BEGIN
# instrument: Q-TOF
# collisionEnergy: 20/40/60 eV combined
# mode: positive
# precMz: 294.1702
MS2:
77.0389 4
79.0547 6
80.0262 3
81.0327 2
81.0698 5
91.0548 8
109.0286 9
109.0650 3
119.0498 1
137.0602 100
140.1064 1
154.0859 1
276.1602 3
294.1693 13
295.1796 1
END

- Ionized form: [M+H]+
- Exercise: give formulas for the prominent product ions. 137.0602 C8H9O2+; 109.0286 C6H5O2+; 91.0548 C7H7+
- The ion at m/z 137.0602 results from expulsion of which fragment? C8H15NO2
- Which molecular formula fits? C16H23NO4
- Unsaturation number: 6
- Which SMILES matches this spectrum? N(C(=O)c1ccoc1CCC)C1CC(O)C12CCOCC2
